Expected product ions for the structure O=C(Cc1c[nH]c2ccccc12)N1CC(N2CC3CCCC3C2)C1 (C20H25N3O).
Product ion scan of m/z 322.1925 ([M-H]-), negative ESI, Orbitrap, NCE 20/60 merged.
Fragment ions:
TALL: m/z 41.9980 [CNO-] 322.1923
MEDIUM: m/z 117.0451 135.0556
